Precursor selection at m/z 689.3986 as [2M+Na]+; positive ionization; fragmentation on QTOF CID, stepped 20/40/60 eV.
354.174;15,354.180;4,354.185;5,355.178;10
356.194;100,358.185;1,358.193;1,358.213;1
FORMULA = C18H27N3O3
